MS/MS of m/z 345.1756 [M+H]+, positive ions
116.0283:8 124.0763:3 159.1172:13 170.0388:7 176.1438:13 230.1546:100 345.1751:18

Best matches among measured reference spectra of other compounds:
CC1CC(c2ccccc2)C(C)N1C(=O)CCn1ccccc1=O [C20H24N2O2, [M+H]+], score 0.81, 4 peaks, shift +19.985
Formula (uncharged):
C18H24N4OS
Peak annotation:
230.1546 C15H20NO+; 176.1438 C12H18N+; 159.1172 C12H15+
Suggested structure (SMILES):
Cc1cc(C)cc(C2CCCN2C(=O)CCSc2nnc(C)[nH]2)c1
Which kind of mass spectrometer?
Bruker timsTOF Pro 2
Collision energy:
20 eV
CCS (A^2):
188.6
